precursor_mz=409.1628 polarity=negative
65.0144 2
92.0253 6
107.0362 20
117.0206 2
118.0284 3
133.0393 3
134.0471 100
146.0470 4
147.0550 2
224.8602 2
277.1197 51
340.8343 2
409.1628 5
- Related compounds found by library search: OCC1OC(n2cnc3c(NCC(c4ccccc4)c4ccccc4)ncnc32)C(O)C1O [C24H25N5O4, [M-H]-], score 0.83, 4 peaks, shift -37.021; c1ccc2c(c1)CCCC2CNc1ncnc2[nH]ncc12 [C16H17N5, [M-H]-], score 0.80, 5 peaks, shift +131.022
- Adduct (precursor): [M-H]-
- Monoisotopic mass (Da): 410.1703
- Provide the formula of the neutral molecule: C20H22N6O4
- Top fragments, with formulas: 146.0470 C6H4N5-, 134.0471 C5H4N5-
- Diagnostic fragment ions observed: 134.0471 = deprotonated adenine
- Structure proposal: c1nc(NCCc2c[nH]c3ccccc23)c2ncn(C3OC(CO)C(O)C3O)c2n1
- Chemical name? A2AR-agonist-1
- Instrument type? Orbitrap ID-X, MSn scans merged into one pseudo-MS2
- CE: stepped or merged NCE 15/20/40/60
